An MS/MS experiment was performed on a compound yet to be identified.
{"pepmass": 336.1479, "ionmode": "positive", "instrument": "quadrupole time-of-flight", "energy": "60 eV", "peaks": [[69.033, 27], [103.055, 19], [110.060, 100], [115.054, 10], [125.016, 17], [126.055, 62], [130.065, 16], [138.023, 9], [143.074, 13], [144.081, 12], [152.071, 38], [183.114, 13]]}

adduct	[M+H]+
formula	C17H22ClN3O2
smiles	CNC(=O)C1(C(=O)N2CCN(C)C(c3ccccc3Cl)C2)CC1
name	1-[3-(2-chlorophenyl)-4-methylpiperazine-1-carbonyl]-N-methylcyclopropane-1-carboxamide
